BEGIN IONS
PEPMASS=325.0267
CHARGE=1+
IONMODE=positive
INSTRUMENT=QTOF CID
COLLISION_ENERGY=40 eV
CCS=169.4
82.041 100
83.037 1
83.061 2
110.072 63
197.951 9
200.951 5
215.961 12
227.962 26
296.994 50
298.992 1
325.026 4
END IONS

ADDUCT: [M+H]+
PRECURSOR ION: C13H11Cl2N4O2+
FRAGMENTS: 296.994 C11H7Cl2N4O2+; 227.962 C9H4Cl2NO2+; 215.961 C8H4Cl2NO2+; 110.072 C5H8N3+; 82.041 C3H4N3+
FORMULA: C13H10Cl2N4O2
GROUPS: imide; benzene ring; aryl chloride
SMILES: c1(Cl)cc2c(cc1Cl)C(=O)N(Cc1ncnn1CC)C2=O
